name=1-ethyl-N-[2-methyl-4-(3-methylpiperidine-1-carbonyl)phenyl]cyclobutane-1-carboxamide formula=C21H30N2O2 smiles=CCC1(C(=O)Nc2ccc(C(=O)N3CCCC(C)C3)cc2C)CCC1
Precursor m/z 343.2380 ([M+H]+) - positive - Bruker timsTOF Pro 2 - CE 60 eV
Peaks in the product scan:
83.086 0.29 = C6H11+
84.081 0.14 = C5H10N+
98.097 0.18 = C6H12N+
106.065 0.15 = C7H8N+
107.050 0.12 = C7H7O+
134.061 0.34 = C8H8NO+
135.045 1.00
216.102 0.14 = C13H14NO2+
Ion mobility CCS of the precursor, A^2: 195.0
